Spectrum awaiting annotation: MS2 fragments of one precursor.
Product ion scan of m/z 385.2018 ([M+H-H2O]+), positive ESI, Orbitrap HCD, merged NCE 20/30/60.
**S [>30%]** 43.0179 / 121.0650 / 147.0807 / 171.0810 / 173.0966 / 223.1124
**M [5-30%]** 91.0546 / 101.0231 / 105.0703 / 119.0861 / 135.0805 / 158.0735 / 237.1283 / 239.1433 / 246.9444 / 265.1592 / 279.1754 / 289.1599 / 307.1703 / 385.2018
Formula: C23H30O6
Class: Lipids and lipid-like molecules > Steroids and steroid derivatives > Pregnane steroids
Name: prednisolone acetate
Smiles: CC(=O)OCC(=O)C1(O)CCC2C3CCC4=CC(=O)C=CC4(C)C3C(O)CC21C
Reported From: Rehmannia glutinosa
